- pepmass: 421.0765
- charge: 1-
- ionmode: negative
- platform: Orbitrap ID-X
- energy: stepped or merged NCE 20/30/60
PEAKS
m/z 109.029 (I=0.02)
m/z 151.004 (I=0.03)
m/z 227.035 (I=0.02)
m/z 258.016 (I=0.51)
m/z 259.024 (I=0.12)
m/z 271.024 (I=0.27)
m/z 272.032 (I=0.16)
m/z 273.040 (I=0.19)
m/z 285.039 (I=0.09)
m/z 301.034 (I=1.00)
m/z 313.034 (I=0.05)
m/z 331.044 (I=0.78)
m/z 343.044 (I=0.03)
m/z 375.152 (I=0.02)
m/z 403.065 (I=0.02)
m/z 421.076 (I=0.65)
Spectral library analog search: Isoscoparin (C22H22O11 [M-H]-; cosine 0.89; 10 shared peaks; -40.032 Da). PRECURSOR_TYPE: [M-H]-. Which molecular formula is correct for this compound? C19H18O11. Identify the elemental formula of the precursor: C19H17O11-. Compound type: 1-benzopyrans. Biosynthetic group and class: Shikimates and Phenylpropanoids; Xanthones; Plant xanthones. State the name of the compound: Isomangiferin. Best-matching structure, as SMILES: C1(c2c(O)cc(O)c3c(=O)c4cc(O)c(O)cc4oc23)OC(CO)C(O)C(O)C1O. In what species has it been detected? Iris domestica, Mangifera indica, Hypericum sikokumontanum, Hypericum maculatum and others.
